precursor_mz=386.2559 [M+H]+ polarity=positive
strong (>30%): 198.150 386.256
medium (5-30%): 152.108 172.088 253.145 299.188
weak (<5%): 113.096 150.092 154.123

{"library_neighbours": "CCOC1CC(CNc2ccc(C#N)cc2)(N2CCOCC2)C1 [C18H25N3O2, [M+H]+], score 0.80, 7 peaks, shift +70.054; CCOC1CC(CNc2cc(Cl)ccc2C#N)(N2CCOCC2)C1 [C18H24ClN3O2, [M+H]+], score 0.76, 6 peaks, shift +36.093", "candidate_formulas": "C21H31N5O2 (+2.2 ppm), C15H36FN5O3S (-9.5 ppm), C13H32FN7O5 (+9.7 ppm); 31 CHNOPSFCl formulas within 10 ppm", "formula": "C21H31N5O2", "smiles": "CCOC1CC(CNCc2ccc(-n3cncn3)c(C)c2)(N2CCOCC2)C1", "instrument": "Bruker timsTOF Pro 2", "collision_energy": "20 eV", "ccs": "194.3"}
